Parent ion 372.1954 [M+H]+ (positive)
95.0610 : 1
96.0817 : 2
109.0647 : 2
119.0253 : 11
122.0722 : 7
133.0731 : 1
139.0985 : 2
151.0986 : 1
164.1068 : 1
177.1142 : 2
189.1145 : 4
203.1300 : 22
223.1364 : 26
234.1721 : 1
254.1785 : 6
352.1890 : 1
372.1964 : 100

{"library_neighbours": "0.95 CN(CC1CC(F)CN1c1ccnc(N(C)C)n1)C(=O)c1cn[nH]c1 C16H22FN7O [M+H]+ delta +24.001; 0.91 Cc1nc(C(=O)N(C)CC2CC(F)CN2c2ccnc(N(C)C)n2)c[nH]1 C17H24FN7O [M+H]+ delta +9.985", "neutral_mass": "371.1870", "formula": "C18H22FN7O", "smiles": "CN(CC1CC(F)CN1c1ccnc(N(C)C)n1)C(=O)c1c[nH]c(C#N)c1", "instrument": "Bruker timsTOF Pro 2", "collision_energy": "stepped 20/40/60 eV"}
